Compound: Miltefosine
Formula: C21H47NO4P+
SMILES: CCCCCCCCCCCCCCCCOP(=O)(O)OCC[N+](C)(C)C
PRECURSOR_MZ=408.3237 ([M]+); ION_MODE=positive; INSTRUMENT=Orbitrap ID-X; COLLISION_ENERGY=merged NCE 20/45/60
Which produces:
45.0333  0.06 "C2H5O+"
56.0492  0.04 "C3H6N+"
57.0696  0.03 "C4H9+"
60.0805  0.22 "C3H10N+"
71.0726  0.21 "C4H9N+"
86.0961  1.00 "C5H12N+"
98.9839  0.21 "H4O4P+"
104.1067  0.03 "C5H14NO+"
124.9996  0.96 "C2H6O4P+"
184.0734  0.37 "C5H15NO4P+"
408.3234  0.62 "C21H47NO4P+"
